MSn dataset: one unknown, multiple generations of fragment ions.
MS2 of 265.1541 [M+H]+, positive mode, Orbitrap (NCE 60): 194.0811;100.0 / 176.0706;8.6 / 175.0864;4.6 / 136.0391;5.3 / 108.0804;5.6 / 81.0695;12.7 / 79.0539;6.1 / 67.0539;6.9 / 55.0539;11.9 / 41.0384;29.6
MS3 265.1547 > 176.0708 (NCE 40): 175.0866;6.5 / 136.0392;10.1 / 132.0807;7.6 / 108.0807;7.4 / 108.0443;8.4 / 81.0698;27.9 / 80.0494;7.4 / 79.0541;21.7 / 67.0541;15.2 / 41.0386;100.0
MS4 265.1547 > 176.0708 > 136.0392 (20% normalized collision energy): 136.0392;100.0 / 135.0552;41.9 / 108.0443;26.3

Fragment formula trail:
C14H21N2O3+ -(C4H11NO)-> C10H10NO2+ -(C3H4)-> C7H6NO2+
Q: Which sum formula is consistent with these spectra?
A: C14H20N2O3
Q: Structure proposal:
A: Cc1cc(=O)c(C(=O)NC(C)(C)CO)cn1C1CC1
Q: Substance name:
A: 1-cyclopropyl-N-(1-hydroxy-2-methylpropan-2-yl)-6-methyl-4-oxo-1,4-dihydropyridine-3-carboxamide
